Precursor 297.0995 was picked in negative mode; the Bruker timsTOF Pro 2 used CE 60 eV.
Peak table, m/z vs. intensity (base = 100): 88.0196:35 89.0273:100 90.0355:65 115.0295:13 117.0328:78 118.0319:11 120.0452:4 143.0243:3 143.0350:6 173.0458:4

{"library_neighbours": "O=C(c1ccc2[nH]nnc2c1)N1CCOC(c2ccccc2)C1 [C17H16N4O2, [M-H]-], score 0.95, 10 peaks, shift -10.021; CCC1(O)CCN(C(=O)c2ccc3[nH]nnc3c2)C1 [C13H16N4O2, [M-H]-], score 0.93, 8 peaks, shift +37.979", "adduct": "[M-H]-", "formula": "C15H14N4O3", "precursor_ion": "C15H13N4O3-", "smiles": "c1coc(C2CN(C(=O)c3ccc4[nH]nnc4c3)CCO2)c1"}
